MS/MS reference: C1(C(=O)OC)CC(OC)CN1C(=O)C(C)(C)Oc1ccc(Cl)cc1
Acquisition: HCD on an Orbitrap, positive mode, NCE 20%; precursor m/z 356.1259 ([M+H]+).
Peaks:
**High [over 30%]** 168.1020, 200.1282, 228.1233
**Mid [5 to 30%]** 69.0335, 100.0756, 160.0968, 169.0416, 196.0968
**Low [up to 5%]** 296.1055
